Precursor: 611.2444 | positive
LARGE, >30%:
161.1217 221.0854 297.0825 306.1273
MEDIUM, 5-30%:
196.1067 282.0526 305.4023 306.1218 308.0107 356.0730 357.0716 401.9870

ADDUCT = [2M+H]+
FORMULA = C15H19N3O2S
SMILES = CC(C)C1CN(S(=O)(=O)c2ccn(C)n2)c2ccccc21
INSTRUMENT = Bruker timsTOF Pro 2
COLLISION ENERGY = 40 eV
CCS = 229.5
